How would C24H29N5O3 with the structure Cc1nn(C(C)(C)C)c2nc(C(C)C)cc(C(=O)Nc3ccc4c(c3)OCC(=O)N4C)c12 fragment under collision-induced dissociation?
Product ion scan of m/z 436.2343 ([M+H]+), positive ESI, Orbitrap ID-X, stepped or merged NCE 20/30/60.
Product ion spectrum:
380.1716:100[C20H22N5O3+] 175.1105:80[C10H13N3+] 174.1027:69[C10H12N3+] 202.0976:22[C11H12N3O+] 160.0869:12 176.1185:9[C10H14N3+] 150.0659:8 161.0949:8 190.0975:8 208.1082:8 436.2337:7[C24H30N5O3+] 192.1135:7 202.0166:5 178.0735:5 132.0554:5 188.0818:4 177.0658:3[C9H9N2O2+] 121.0758:3[C7H9N2+] 149.0709:3[C8H9N2O+]
